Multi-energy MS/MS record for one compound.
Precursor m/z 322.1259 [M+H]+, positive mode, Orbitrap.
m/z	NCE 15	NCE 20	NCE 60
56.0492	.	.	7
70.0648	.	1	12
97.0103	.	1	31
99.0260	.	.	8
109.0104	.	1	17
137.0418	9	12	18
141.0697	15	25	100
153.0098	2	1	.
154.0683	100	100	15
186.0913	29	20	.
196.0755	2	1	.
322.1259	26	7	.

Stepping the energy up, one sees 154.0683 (C8H12NS+) lose its lead to 141.0697 (C11H9+).
- Top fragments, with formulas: 186.0913 C12H12NO+; 154.0683 C8H12NS+; 141.0697 C11H9+; 137.0418 C8H9S+; 109.0104 C6H5S+; 97.0103 C5H5S+; 70.0648 C4H8N+
- Formula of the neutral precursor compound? C20H19NOS
- Report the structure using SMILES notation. O=C(Cc1cccc2ccccc12)NCC1(c2ccsc2)CC1
